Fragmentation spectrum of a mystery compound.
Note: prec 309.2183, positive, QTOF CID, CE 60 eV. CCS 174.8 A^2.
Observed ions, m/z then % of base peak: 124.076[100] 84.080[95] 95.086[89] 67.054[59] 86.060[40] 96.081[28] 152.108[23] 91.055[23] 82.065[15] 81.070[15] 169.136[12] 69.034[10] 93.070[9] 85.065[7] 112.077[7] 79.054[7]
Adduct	[M+H]+
Formula	C17H28N2O3
Smiles	O=C(C(O)C1CCCCC1)N1CCC(N2CCCC2=O)CC1
